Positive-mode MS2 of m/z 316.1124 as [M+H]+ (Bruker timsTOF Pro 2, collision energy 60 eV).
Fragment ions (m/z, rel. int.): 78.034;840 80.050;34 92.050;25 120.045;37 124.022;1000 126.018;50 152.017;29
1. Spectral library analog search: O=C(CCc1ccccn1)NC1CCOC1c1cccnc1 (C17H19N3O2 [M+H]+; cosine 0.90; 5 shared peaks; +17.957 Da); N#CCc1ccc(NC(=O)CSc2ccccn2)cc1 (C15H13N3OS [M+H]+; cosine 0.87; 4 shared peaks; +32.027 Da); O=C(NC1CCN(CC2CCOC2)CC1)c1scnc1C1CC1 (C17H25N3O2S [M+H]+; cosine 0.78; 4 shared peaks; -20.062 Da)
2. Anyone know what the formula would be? C16H17N3O2S
3. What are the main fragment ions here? 124.022 C6H6NS+, 120.045 C7H6NO+, 78.034 C5H4N+
4. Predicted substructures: amide; thioether; benzene ring; pyridine
5. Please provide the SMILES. CN(C)C(=O)c1ccc(NC(=O)CSc2ccccn2)cc1
